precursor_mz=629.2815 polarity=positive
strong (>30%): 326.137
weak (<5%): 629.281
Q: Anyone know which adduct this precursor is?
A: [2M+Na]+
Q: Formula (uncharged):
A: C17H21NO4
Q: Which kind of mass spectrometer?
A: Bruker timsTOF Pro 2
Q: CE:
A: 20/40/60 eV combined
Q: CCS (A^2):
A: 243.7
